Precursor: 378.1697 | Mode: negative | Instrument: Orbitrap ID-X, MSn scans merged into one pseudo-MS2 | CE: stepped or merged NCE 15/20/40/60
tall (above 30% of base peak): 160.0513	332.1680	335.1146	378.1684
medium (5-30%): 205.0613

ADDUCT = [M+Cl]-
NEUTRAL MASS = 343.2008
CANDIDATE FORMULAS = C18H33NOS2 (-0.2 ppm), C10H29N7O4S (+0.4 ppm), C18H25N5O2 (-1.5 ppm), C9H27FN9O2P (-1.9 ppm), C10H27ClFN9O (-2.4 ppm); 16 CHNOPSFCl formulas within 5 ppm
FORMULA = C18H25N5O2
FRAGMENTS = 160.0513 C8H6N3O-
SMILES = Cc1nc(-c2cccc(NC(=O)NCCC3CCN(C)CC3)c2)no1
